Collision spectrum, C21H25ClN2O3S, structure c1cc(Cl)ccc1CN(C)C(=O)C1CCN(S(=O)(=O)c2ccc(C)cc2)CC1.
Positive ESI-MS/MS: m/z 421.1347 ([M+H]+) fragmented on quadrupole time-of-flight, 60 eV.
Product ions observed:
82.0654:93 C5H8N+ / 89.0389:86 C7H5+ / 91.0545:747 C7H7+ / 98.9998:39 / 125.0159:1000 C7H6Cl+ / 154.0422:32 C8H9ClN+ / 155.0171:152 C7H7O2S+
Collision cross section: 195.7
